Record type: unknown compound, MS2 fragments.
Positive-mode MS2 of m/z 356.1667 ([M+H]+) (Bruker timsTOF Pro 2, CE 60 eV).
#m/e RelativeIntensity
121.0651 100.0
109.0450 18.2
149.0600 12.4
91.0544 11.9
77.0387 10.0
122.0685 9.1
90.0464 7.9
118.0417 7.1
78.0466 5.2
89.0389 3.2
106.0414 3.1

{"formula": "C21H22FNO3", "smiles": "COC(=O)c1ccc(CNC(=O)C2(c3cccc(F)c3)CCCC2)cc1", "name": "methyl 4-({[1-(3-fluorophenyl)cyclopentyl]formamido}methyl)benzoate"}
